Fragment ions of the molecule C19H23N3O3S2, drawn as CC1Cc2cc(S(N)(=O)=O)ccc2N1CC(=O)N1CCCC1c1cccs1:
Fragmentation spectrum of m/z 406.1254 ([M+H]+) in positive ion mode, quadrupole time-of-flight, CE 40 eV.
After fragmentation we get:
strong (>30%): 225.070
medium (5-30%): 144.081 145.089 227.067
weak (<5%): 130.066 137.042
Collision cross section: 195.0
